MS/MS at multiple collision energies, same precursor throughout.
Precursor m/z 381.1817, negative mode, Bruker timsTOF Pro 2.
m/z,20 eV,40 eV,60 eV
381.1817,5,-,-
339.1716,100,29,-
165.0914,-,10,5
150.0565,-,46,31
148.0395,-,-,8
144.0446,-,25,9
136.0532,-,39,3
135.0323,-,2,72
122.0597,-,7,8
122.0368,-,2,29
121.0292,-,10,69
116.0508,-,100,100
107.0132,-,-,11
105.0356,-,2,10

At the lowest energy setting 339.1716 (C20H23N2O3-) is the base peak; at the highest, 116.0508 (C8H6N-) is.
Give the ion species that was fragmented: [M-H]-
What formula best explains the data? C22H26N2O4
Known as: (2S)-1-acetyl-N-{[3-methoxy-4-(propan-2-yloxy)phenyl]methyl}-2,3-dihydro-1H-indole-2-carboxamide
Which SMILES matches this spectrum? COc1cc(CNC(=O)C2Cc3ccccc3N2C(C)=O)ccc1OC(C)C
